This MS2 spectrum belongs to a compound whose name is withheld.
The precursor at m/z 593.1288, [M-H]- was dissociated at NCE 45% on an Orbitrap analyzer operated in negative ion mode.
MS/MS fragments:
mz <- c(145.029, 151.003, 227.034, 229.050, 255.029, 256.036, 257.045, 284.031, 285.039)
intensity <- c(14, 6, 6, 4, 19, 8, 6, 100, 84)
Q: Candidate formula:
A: C30H26O13
Q: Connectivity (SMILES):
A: O=C(C=Cc1ccc(O)cc1)OCC1OC(Oc2c(-c3ccc(O)cc3)oc3cc(O)cc(O)c3c2=O)C(O)C(O)C1O
Q: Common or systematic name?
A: Tiliroside
